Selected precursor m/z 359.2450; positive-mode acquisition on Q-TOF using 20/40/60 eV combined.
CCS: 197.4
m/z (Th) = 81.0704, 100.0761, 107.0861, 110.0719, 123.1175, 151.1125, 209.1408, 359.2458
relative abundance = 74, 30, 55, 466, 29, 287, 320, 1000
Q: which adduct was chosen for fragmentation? [M+H]+
Formula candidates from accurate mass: C12H32ClFN8O (+1.6 ppm), C20H30N4O2 (+2.4 ppm), C19H35ClN2O2 (-2.7 ppm), C19H34O6 (+6.1 ppm), C15H28F2N8 (-7.7 ppm); 24 CHNOPSFCl formulas within 10 ppm
Give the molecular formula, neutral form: C20H30N4O2
Inferred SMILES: COC1CC(c2nnc3n2CCC3)N(C(=O)C=C2CCC(C)(C)CC2)C1
